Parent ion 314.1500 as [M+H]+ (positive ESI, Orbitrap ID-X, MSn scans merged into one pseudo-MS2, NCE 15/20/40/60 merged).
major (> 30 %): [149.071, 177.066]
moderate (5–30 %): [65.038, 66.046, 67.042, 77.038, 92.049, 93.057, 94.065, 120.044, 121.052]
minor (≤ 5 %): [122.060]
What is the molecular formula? C17H19N3O3. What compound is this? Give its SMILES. c1ccc(OCC)c(NC(=O)Cn2nc(C3CC3)ccc2=O)c1.
